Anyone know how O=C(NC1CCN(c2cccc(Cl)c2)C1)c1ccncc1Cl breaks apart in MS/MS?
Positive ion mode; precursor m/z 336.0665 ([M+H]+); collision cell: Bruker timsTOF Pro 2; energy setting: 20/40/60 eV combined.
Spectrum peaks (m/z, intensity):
(84.9840 11%), (111.0000 34%), (111.9961 29%), (114.0106 9%), (117.0577 11%), (130.0657 10%), (138.0111 33%), (139.9902 41%), (140.0265 16%), (143.0734 10%), (144.0809 11%), (145.0888 12%), (152.0262 5%), (178.0423 17%), (180.0565 79%), (223.0637 14%), (336.0668 100%)
